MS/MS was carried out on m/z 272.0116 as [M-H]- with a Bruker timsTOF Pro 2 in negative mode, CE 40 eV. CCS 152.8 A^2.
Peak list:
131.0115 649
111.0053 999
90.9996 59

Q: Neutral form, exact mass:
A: 273.0184
Q: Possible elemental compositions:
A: C12H4FN3O4 (+1.1 ppm), C10H6F3N3OS (+1.9 ppm), C9H11ClF3NOS (-4.8 ppm), C13H5F2N3S (+6.1 ppm), C9H4N7O2P (+9.0 ppm); 41 CHNOPSFCl formulas within 10 ppm
Q: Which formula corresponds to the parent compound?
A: C10H6F3N3OS
Q: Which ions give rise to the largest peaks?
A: 131.0115 C6H2F3-; 111.0053 C6HF2-
Q: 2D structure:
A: n1c(C)nsc1NC(=O)c1c(F)ccc(F)c1F
